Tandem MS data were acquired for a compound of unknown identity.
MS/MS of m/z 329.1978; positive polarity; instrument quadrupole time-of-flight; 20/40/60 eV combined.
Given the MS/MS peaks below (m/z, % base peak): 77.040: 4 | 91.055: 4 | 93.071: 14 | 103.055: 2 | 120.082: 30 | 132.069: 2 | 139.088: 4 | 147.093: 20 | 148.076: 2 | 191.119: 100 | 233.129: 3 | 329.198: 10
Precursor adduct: [M+H]+. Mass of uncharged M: 328.1899. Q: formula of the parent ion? C18H25N4O2+. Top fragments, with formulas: 191.119 C11H15N2O+; 147.093 C9H11N2+; 120.082 C8H10N+. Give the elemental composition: C18H24N4O2. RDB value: 9. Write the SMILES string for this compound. Cc1n[nH]c(C)c1C1COCCN1C(=O)c1cccc(C(C)C)n1.
